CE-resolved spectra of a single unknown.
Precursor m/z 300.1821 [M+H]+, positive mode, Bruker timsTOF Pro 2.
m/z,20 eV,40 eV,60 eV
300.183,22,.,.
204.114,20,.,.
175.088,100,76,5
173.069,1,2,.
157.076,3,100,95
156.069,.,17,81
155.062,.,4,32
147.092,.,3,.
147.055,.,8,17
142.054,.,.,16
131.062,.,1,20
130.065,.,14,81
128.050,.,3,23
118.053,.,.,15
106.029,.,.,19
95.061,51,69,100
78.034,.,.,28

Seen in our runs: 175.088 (C10H11N2O+) tops the low-energy scan, 95.061 (C5H7N2+) tops the high-energy scan.
Annotate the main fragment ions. 204.114 C11H14N3O+; 175.088 C10H11N2O+; 157.076 C10H9N2+; 156.069 C10H8N2+; 155.062 C10H7N2+; 147.055 C8H7N2O+; 142.054 C9H6N2+; 131.062 C8H7N2+
Candidate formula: C16H21N5O
Which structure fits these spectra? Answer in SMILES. CN(Cc1cnn(C)c1)C(=O)c1cccnc1N1CCCC1
